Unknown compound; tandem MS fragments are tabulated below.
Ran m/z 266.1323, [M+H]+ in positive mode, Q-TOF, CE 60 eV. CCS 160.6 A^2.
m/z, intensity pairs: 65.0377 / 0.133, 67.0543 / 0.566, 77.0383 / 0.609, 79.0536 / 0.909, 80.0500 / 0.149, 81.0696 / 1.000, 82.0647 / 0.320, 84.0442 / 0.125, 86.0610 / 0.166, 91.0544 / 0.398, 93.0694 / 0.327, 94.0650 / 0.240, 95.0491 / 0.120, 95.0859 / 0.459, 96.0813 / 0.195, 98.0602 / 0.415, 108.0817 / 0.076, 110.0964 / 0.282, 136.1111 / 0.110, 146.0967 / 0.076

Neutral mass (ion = [M+H]+): 266.1323 - 1.0073 = 265.1250 Da.
formula_candidates=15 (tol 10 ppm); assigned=C13H19N3OS; error=+0.5 ppm; rdbe=6
With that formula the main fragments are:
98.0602 C5H8NO+, loss of C8H12N2S
95.0859 C7H11+, loss of C6H9N3OS
93.0694 C7H9+, loss of C6H11N3OS
91.0544 C7H7+, loss of C6H13N3OS
82.0647 C5H8N+, loss of C8H12N2OS
81.0696 C6H9+, loss of C7H11N3OS
79.0536 C6H7+, loss of C7H13N3OS
77.0383 C6H5+, loss of C7H15N3OS
67.0543 C5H7+, loss of C8H13N3OS
Parts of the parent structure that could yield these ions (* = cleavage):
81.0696 *C1CCCCC1*
79.0536 *C1CCCCC1*
Structure: CC1CCN(C(=O)c2cnns2)C2CCCCC12 (C13H19N3OS).
